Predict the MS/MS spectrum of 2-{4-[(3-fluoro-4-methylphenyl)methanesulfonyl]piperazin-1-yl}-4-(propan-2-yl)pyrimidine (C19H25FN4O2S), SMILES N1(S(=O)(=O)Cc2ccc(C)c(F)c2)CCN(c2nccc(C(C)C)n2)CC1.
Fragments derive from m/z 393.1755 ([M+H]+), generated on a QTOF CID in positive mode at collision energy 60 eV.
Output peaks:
77.0394 113
97.0456 34 C6H6F+
103.0550 202
123.0616 999 C8H8F+
138.1037 66
149.0961 24
150.1036 28
164.1189 48
Collision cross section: 190.6
